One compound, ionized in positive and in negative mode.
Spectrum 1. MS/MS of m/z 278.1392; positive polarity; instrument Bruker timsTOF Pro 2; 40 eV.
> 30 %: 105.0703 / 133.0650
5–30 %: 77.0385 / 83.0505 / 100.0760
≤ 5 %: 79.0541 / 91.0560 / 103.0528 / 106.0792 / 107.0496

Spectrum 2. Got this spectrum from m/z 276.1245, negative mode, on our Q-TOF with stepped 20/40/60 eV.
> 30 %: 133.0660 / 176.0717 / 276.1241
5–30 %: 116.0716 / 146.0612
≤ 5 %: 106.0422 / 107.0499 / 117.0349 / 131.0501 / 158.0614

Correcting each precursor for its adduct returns 277.1319 from 278.1392 as [M+H]+, 277.1318 from 276.1245 as [M-H]-.
formula: C15H19NO4
fragments: from the [M+H]+ precursor, 133.0650 C9H9O+; 105.0703 C8H9+; 100.0760 C5H10NO+; 83.0505 C5H7O+; 77.0385 C6H5+
name: 3-[(3,4-dihydro-2H-1-benzopyran-3-yl)formamido]-2-methylbutanoic acid
smiles: CC(NC(=O)C1COc2ccccc2C1)C(C)C(=O)O
